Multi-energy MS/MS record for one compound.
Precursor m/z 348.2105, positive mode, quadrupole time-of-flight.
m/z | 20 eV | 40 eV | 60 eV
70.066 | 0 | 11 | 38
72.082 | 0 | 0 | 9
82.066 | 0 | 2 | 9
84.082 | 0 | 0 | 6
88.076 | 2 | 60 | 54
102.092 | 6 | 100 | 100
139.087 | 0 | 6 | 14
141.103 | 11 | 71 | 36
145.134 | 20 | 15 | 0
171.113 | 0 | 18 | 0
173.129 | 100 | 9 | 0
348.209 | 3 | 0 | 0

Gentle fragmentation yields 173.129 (C8H17N2O2+) as the main ion, while stronger fragmentation makes 102.092 (C5H12NO+) the main ion.
{"adduct": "[M+H]+", "fragments": "173.129 C8H17N2O2+; 171.113 C8H15N2O2+; 145.134 C7H17N2O+; 141.103 C7H13N2O+; 102.092 C5H12NO+; 88.076 C4H10NO+; 70.066 C4H8N+", "formula": "C16H27F2N3O3", "smiles": "COCCN1CCCN(C(=O)NCC2CCC(F)(F)CC2)CC1=O", "name": "N-[(4,4-difluorocyclohexyl)methyl]-4-(2-methoxyethyl)-3-oxo-1,4-diazepane-1-carboxamide"}
